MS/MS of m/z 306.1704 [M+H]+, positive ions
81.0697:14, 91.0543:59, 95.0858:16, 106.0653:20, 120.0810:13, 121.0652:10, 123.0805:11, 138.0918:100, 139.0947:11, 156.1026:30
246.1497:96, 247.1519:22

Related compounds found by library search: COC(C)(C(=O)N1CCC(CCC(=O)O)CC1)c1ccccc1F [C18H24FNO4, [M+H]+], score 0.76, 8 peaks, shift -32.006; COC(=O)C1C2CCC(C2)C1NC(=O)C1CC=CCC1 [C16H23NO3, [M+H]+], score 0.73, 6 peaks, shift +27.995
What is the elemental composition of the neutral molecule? C17H23NO4
Are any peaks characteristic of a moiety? 91.0543 = benzyl/tropylium
Assigned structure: COC(C(=O)N1CCCCC1CCC(=O)O)c1ccccc1
Give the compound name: 3-{1-[(2R)-2-methoxy-2-phenylacetyl]piperidin-2-yl}propanoic acid
Instrument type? Bruker timsTOF Pro 2
CE: 40 eV
Collision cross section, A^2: 164.7
